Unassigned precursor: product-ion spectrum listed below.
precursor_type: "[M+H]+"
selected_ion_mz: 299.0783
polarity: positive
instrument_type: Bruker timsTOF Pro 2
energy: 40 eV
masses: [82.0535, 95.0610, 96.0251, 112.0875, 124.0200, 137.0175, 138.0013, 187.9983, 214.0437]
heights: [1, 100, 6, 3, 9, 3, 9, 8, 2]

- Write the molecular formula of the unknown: C12H12F2N4OS
- What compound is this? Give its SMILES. O=C(NCCc1ncc[nH]1)c1cccnc1SC(F)F
